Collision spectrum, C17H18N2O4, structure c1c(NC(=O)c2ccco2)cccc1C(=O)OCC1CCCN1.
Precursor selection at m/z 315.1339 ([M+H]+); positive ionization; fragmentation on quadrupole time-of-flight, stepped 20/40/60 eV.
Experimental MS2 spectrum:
Ion m/z: 84.082 95.014 130.065 131.050 158.060 186.056 214.051 315.134
Relative intensity: 1000 366 120 67 88 253 819 380
label: [C5H10N+] [C5H3O2+] [C9H8N+] [C9H7O+] [C10H8NO+] [C11H8NO2+] [C12H8NO3+] [C17H19N2O4+]
Ion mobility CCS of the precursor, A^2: 178.5
